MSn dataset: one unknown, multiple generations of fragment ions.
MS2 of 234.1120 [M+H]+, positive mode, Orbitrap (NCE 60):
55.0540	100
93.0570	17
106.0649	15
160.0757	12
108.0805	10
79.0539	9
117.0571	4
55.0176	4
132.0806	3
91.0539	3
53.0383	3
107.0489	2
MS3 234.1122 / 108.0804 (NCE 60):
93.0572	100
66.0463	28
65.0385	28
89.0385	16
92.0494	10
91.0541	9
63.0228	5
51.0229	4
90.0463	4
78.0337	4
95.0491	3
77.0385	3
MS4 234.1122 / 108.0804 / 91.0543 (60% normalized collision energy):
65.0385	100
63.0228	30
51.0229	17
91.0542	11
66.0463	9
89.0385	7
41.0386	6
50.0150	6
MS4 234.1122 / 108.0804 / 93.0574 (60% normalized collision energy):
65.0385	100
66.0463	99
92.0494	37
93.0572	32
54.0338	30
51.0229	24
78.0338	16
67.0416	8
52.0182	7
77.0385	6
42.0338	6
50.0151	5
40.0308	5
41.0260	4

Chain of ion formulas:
C13H16NO3+, minus C6H6O3 gives C7H10N+, minus H3N gives C7H7+
C13H16NO3+, minus C6H6O3 gives C7H10N+, minus CH3 gives C6H7N+
{"formula": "C13H15NO3", "smiles": "Cc1ccc(NC(=O)C2CCC2)cc1C(=O)O"}
